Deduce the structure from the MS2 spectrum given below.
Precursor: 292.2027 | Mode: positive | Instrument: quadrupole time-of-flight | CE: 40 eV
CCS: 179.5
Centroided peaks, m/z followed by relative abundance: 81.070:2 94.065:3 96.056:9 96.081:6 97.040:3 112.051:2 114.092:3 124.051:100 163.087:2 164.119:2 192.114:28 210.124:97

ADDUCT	[M+H]+
FORMULA	C16H25N3O2
NAME	1-[6-(cyclopentylmethoxy)pyrazin-2-yl]-4-methylpiperidin-4-ol
SMILES	CC1(O)CCN(c2cncc(OCC3CCCC3)n2)CC1
